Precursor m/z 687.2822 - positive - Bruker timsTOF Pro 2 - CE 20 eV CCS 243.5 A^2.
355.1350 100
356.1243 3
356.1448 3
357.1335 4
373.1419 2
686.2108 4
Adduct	[2M+Na]+
Formula	C14H19F3N4O2
Precursor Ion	C28H38F6N8NaO4+
